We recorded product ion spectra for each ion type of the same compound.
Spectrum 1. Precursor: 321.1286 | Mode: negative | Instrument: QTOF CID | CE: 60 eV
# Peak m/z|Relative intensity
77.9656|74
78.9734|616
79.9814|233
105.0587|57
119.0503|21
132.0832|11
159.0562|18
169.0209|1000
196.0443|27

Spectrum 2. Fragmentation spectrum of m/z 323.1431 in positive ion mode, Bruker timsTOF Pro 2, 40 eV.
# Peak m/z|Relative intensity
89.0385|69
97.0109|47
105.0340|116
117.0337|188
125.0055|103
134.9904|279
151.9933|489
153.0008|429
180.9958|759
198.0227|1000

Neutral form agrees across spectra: 322.1359 from 321.1286 as [M-H]-, 322.1358 from 323.1431 as [M+H]+.
Composition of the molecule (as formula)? C16H22N2O3S
Identify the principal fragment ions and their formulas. from the [M-H]- precursor, 169.0209 C7H7NO2S-; 105.0587 C7H7N-; 79.9814 H2NO2S-; 78.9734 HNO2S-; 77.9656 NO2S-
Best-matching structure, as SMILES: Cc1ccc(S(N)(=O)=O)c(C(=O)N(C2CC2)C(C)C2CC2)c1
